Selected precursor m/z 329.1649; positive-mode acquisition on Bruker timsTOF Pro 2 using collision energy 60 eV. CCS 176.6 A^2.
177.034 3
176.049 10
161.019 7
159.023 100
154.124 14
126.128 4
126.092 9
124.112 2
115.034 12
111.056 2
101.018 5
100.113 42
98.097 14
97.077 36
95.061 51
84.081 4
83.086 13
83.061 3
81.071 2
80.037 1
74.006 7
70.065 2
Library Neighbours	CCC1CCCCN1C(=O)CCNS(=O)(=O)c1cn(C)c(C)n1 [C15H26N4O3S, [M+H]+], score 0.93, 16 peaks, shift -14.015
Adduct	[M+H]+
Candidate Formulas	C14H24N4O3S (+2.2 ppm), C10H23F2N6O2P (-3.6 ppm), C11H23ClF2N6O (-4.2 ppm), C14H21FN4O4 (+9.0 ppm); 41 CHNOPSFCl formulas within 10 ppm
Formula	C14H24N4O3S
Fragments	154.124 C9H16NO+; 100.113 C6H14N+; 98.097 C6H12N+; 97.077 C5H9N2+; 95.061 C5H7N2+
Diagnostic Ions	84.081 = tetrahydropyridinium (piperidine type)
Rdbe	5
Smiles	Cc1nc(S(=O)(=O)NCCC(=O)N2CCCC(C)C2)cn1C
